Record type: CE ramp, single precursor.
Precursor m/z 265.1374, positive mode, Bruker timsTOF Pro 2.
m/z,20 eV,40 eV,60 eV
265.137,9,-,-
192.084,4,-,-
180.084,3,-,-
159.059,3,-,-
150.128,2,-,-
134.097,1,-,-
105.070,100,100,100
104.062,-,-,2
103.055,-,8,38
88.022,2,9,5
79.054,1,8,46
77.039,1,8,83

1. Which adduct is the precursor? [M+H]+
2. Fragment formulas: 105.070 C8H9+, 103.055 C8H7+, 79.054 C6H7+, 77.039 C6H5+
3. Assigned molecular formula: C14H20N2OS
4. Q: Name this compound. (4S)-N-ethyl-N-[(2-methylphenyl)methyl]-1,3-thiazolidine-4-carboxamide
5. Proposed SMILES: CCN(Cc1ccccc1C)C(=O)C1CSCN1
